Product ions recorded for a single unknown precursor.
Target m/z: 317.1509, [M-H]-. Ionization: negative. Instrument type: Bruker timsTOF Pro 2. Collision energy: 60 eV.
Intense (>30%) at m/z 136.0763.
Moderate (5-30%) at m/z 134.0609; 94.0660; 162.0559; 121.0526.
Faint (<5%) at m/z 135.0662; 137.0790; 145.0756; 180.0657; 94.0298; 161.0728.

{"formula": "C17H22N2O4", "smiles": "Cc1cc(C)c(CC(=O)NC2CC3CC(C(=O)O)CC32)c(=O)[nH]1"}
